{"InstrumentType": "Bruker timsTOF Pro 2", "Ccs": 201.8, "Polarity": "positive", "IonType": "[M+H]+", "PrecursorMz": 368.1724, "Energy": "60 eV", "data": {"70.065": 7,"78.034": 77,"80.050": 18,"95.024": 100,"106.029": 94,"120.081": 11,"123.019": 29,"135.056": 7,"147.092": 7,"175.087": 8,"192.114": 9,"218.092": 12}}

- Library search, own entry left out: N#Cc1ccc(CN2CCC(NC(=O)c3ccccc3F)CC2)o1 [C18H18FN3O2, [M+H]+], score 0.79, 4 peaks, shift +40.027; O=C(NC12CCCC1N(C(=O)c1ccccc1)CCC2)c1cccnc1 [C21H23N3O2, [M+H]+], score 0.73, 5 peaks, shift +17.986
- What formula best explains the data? C19H21N5O3
- Give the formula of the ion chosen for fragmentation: C19H22N5O3+
- Formula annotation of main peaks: 218.092 C11H12N3O2+, 192.114 C10H14N3O+, 175.087 C10H11N2O+, 123.019 C5H3N2O2+, 106.029 C6H4NO+, 95.024 C4H3N2O+, 80.050 C5H6N+, 78.034 C5H4N+
- For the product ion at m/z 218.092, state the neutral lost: C8H10N2O
- Do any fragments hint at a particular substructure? 70.065 = pyrrolinium (proline/pyrrolidine immonium)
- Any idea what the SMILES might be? O=C(NC1CCN(C(=O)c2ccncc2)C1)c1cnc(OCC2CC2)cn1
- Identity: 5-(cyclopropylmethoxy)-N-[1-(pyridine-4-carbonyl)pyrrolidin-3-yl]pyrazine-2-carboxamide
